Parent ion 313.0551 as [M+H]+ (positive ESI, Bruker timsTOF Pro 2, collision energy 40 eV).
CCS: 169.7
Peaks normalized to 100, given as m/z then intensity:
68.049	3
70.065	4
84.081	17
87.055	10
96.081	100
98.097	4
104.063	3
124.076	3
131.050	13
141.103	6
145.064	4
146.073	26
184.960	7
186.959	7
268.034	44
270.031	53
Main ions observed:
268.034 C12H15BrNO+, 184.960 C7H6BrO+, 146.073 C10H10O+, 141.103 C7H13N2O+, 131.050 C9H7O+, 96.081 C6H10N+, 87.055 C3H7N2O+, 84.081 C5H10N+
Which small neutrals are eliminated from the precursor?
CH3NO (formamide (or NH3 + CO)) to 268.034
Proposed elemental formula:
C13H17BrN2O2
Annotation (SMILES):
NC(=O)CN1CCC(Oc2cccc(Br)c2)CC1
